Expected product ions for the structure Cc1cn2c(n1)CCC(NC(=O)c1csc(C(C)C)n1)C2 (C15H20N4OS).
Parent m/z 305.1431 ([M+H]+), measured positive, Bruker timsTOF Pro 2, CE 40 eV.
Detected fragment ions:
strong (>30%): 135.092 [C8H11N2+] 154.032 [C7H8NOS+] 178.098 [C9H12N3O+]
medium (5-30%): 95.061 [C5H7N2+] 96.068 [C5H8N2+] 109.076 [C6H9N2+] 120.068 [C7H8N2+] 128.053 [C6H10NS+] 133.076 [C8H9N2+] 153.103 305.144 [C15H21N4OS+]
weak (<5%): 126.038 [C6H8NS+]
